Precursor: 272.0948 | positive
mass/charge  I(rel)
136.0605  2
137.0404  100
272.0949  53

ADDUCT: [M+H]+
NEUTRAL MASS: 271.0869
FORMULA: C13H10FN5O
FRAGMENTS: 137.0404 C8H6FO+
NAME: 2-fluoro-4-methyl-N-{[1,2,4]triazolo[1,5-a]pyrimidin-7-yl}benzamide
SMILES: Cc1ccc(C(=O)Nc2ccnc3ncnn23)c(F)c1
INSTRUMENT: Bruker timsTOF Pro 2
COLLISION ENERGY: 20 eV
CCS: 158.4
